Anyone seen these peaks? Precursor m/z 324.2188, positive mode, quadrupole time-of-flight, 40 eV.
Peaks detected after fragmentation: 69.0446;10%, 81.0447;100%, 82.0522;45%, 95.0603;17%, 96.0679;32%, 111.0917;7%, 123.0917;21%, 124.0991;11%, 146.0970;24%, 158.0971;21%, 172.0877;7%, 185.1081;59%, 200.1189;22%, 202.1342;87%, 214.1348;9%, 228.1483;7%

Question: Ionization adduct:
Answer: [M+H]+
Question: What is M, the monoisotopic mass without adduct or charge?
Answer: 323.2110
Question: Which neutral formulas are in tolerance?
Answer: C19H25N5 (+1.6 ppm), C15H31ClFN3O (-7.6 ppm), C17H35Cl2N (-9.7 ppm); 17 CHNOPSFCl formulas within 10 ppm
Question: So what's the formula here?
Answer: C19H25N5
Question: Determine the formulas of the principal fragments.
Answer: 202.1342 C12H16N3+; 185.1081 C12H13N2+; 81.0447 C4H5N2+
Question: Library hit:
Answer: 5-ethyl-1-(2-methylphenyl)-N-{[1-(propan-2-yl)-1H-imidazol-5-yl]methyl}-1H-pyrazol-4-amine
Question: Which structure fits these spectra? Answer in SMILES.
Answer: CCc1c(NCc2cncn2C(C)C)cnn1-c1ccccc1C
